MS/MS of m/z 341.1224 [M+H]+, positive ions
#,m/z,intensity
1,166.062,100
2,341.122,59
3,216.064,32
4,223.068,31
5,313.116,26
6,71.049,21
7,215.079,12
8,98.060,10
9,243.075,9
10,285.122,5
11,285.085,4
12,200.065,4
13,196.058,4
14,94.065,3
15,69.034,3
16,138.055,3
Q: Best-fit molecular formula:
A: C15H15F3N4O2
Q: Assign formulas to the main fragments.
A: 166.062 C7H8N3O2+, 71.049 C4H7O+, 69.034 C4H5O+
Q: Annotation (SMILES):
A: Cc1ccc(C(F)(F)F)cc1NC(=O)c1cn(C2CCOC2)nn1
Q: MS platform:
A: Bruker timsTOF Pro 2
Q: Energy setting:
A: 20 eV
Q: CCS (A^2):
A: 168.2
